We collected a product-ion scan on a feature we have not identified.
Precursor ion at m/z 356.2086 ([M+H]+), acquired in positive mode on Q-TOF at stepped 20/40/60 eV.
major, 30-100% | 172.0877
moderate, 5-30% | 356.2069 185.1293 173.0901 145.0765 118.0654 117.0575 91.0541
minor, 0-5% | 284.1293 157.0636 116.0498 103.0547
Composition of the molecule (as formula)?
C19H25N5O2
Any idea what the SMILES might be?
n1cnn(-c2ccc(C(C)NCC(O)CC3(C#N)CCOCC3)cc2)c1
